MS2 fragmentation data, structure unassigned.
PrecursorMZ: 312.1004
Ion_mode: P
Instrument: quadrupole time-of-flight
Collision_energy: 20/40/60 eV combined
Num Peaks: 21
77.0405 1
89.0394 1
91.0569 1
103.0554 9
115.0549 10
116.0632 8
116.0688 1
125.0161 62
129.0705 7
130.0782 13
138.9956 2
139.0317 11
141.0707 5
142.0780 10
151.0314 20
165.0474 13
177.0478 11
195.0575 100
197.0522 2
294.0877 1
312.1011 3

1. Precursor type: [M+H]+
2. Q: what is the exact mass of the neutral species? 311.0924
3. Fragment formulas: 195.0575 C11H12ClO+, 165.0474 C10H10Cl+, 151.0314 C9H8Cl+, 130.0782 C10H10+, 125.0161 C7H6Cl+
4. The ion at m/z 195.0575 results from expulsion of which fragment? C4H7NO3
5. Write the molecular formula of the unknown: C15H18ClNO4
6. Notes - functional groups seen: carboxylic acid; amide; benzene ring; aryl chloride
7. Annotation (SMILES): CN(CC(=O)O)C(=O)C1(c2ccccc2Cl)CCOCC1
